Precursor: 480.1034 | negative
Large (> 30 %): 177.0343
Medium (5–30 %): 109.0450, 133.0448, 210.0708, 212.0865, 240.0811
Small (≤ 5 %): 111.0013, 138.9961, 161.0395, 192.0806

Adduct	[M-H]-
Formula	C24H20FN3O5S
Smiles	c1(C2C(=C(O)c3ccc(C)c(F)c3)C(=O)C(=O)N2c2nc(C)c(C(=O)OCC)s2)cccnc1
Instrument	Orbitrap ID-X
Collision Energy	60% (normalized)
